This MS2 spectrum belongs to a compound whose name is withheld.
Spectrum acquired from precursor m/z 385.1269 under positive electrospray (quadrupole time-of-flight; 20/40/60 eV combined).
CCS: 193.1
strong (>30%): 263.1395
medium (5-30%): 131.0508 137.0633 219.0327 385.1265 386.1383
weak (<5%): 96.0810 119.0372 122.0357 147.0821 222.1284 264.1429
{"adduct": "[M+K]+", "formula": "C17H22N4O4", "smiles": "COc1ccccc1OCC(=O)N1CCN(Cc2noc(C)n2)CC1"}
